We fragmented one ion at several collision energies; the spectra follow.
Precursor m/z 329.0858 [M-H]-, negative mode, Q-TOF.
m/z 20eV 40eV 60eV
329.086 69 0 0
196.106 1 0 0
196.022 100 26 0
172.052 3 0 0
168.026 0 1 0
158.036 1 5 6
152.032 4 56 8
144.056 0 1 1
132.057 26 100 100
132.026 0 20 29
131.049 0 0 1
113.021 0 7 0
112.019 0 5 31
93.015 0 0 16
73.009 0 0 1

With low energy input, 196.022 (C9H4F2NO2-) is the prominent product ion; with high energy input, 132.057 (C7H6N3-) is.
Q: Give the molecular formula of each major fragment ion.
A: 196.022 C9H4F2NO2-, 152.032 C8H4F2N-, 132.057 C7H6N3-, 132.026 C8H3FN-
Q: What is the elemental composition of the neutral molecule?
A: C16H12F2N4O2
Q: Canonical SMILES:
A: O=C(CNC(=O)c1cc(F)cc(F)c1)Nc1nc2ccccc2[nH]1
